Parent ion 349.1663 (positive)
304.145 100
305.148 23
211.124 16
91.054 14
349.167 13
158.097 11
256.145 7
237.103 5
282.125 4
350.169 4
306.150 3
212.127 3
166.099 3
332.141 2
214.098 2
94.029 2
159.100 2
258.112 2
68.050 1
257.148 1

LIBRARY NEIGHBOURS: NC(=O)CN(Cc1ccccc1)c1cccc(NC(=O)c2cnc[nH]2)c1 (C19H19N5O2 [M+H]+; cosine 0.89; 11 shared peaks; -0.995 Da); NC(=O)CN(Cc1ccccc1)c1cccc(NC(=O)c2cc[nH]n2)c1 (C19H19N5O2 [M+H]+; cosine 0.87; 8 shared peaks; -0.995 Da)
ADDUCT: [M+H]+
FORMULA: C20H20N4O2
NEUTRAL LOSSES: CH3NO (formamide (or NH3 + CO)) to 304.145
SMILES: NC(=O)CN(Cc1ccccc1)c1cccc(NC(=O)c2ccc[nH]2)c1
NAME: N-{3-[benzyl(carbamoylmethyl)amino]phenyl}-1H-pyrrole-2-carboxamide
INSTRUMENT: Bruker timsTOF Pro 2
COLLISION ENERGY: 20 eV
CCS: 188.1
